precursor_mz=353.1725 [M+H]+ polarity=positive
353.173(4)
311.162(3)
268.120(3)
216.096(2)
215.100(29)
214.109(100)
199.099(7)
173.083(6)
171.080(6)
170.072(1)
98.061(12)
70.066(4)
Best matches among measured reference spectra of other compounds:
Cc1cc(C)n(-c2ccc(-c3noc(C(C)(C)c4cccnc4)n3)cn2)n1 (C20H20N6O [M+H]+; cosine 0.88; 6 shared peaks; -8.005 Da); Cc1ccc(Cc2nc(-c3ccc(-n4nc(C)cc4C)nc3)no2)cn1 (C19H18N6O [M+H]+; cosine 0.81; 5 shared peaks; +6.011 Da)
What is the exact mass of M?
352.1648
Formula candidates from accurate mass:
C18H20N6O2 (+1.3 ppm), C17H24N2O6 (+5.1 ppm), C22H24O4 (-6.3 ppm), C20H29ClOS (+7.0 ppm); 58 CHNOPSFCl formulas within 10 ppm
Formula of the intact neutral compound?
C18H20N6O2
Fragment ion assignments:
214.109 C11H12N5+, 199.099 C11H11N4+, 98.061 C5H8NO+
Annotated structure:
CC(=O)N1CCC(c2nc(-c3ccc(-n4nc(C)cc4C)nc3)no2)C1
Known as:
1-(3-{3-[6-(3,5-dimethyl-1H-pyrazol-1-yl)pyridin-3-yl]-1,2,4-oxadiazol-5-yl}pyrrolidin-1-yl)ethan-1-one
Instrument:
Bruker timsTOF Pro 2
CE:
40 eV
CCS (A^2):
193.5
